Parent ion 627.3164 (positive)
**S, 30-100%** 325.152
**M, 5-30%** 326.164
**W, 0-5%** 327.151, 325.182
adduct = [2M+Na]+
neutral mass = 302.1630
formula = C17H22N2O3
instrument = Bruker timsTOF Pro 2
collision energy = stepped 20/40/60 eV
ccs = 261.0
